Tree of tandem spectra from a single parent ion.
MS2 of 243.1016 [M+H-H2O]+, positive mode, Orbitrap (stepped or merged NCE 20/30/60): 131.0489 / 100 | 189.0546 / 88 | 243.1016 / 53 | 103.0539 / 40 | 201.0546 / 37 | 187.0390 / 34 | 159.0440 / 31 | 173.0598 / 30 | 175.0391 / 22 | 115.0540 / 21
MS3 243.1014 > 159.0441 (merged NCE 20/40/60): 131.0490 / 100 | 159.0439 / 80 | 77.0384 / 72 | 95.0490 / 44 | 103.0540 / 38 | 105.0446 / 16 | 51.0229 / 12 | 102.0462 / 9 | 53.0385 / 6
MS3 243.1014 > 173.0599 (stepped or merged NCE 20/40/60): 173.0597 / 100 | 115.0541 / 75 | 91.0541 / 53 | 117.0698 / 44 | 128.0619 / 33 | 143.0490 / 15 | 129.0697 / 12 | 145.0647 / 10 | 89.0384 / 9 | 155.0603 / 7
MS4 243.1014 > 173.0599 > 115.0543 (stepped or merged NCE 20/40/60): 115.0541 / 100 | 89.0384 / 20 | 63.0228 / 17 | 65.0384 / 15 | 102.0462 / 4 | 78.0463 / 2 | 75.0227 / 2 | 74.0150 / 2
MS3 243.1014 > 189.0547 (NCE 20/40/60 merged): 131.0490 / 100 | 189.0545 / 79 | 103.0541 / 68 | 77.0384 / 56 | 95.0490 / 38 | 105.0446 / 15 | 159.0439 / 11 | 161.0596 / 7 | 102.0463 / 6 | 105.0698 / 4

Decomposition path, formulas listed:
C15H15O3+ -(C5H8O)-> C10H7O2+
C15H15O3+ -(C4H6O)-> C11H9O2+ -(C2H2O2)-> C9H7+
C15H15O3+ -(C4H6)-> C11H9O3+
What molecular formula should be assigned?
C15H16O4
Translate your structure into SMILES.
C(C)(=CCc1c(OC)ccc2ccc(=O)oc12)CO
State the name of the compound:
Micromarin F
What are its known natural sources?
Micromelum minutum
